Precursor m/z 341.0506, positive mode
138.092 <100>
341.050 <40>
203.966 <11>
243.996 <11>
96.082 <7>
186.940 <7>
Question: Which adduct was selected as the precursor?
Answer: [M+H]+
Question: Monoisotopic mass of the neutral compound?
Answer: 340.0423
Question: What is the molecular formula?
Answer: C14H17BrN2O3
Question: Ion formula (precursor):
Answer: C14H18BrN2O3+
Question: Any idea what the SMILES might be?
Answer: Cc1cc(C(=O)NC(C)(C)c2c(C)noc2C)oc1Br
Question: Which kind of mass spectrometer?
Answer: Bruker timsTOF Pro 2
Question: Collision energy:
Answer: 20 eV
Question: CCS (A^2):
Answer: 175.4
